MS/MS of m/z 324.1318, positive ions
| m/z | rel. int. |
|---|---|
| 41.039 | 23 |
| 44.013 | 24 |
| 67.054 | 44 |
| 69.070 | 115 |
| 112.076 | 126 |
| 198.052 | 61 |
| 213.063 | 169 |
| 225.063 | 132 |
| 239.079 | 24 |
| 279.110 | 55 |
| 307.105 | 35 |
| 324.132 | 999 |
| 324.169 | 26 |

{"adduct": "[M+H]+", "candidate_formulas": "C16H16F3N3O (-0.1 ppm), C11H22N3O6P (-0.3 ppm), C9H13F4N9 (+4.7 ppm); 21 CHNOPSFCl formulas within 5 ppm", "formula": "C16H16F3N3O", "precursor_ion": "C16H17F3N3O+", "smiles": "NC(=O)C1CCN(c2ccnc3cc(C(F)(F)F)ccc23)CC1", "instrument": "Orbitrap ID-X", "collision_energy": "merged NCE 20/60/75"}
